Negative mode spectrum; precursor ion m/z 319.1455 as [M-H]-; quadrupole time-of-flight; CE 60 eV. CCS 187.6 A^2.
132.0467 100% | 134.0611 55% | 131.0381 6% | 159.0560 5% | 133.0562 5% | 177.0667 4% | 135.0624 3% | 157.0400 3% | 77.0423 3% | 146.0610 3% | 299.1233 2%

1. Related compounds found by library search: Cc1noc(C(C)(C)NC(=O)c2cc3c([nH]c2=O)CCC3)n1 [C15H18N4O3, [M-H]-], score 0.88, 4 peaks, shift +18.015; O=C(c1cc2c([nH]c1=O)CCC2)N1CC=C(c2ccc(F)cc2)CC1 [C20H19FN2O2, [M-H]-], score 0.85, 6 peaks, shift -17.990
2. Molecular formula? C20H20N2O2
3. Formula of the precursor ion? C20H19N2O2-
4. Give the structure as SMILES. O=C(c1cc2c([nH]c1=O)CCC2)N1CC=C(c2ccccc2)CC1
